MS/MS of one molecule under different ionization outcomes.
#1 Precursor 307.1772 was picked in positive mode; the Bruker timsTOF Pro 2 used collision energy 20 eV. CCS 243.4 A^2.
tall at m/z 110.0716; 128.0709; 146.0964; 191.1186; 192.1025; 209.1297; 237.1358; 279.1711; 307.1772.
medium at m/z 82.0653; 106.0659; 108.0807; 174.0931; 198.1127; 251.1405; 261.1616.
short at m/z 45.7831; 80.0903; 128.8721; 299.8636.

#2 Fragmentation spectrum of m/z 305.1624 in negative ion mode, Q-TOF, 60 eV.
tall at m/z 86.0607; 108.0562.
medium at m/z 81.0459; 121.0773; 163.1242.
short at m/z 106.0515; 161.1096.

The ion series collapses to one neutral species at 306.1699 from 307.1772 as [M+H]+, 306.1697 from 305.1624 as [M-H]-.
Formula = C15H22N4O3
Fragments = from the [M+H]+ precursor, 237.1358 C11H17N4O2+, 198.1127 C10H16NO3+, 146.0964 C10H12N+, 128.0709 C6H10NO2+, 110.0716 C5H8N3+
Smiles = CC(C)C(=O)NC1CC(C(=O)O)CC1n1cc(C2CC2)nn1
Name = (3S,4R)-3-(4-cyclopropyl-1H-1,2,3-triazol-1-yl)-4-(2-methylpropanamido)cyclopentane-1-carboxylic acid
